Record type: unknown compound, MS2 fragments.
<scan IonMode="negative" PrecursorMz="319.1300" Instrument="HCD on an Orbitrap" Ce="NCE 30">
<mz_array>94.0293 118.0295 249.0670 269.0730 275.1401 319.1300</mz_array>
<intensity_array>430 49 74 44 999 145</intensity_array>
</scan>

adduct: [M-H]-
formula: C16H20N2O5
groups: carboxylic acid, amide, pyridine, piperidine
smiles: N1(C(=O)c2ccnc(OC3CCOC3)c2)CCCC(C(=O)O)C1
